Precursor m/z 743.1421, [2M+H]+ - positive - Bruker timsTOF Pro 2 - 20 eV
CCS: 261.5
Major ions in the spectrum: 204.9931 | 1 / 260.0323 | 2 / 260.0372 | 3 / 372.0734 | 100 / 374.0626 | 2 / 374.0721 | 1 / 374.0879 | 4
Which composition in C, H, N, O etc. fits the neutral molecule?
C14H12F3N5O2S
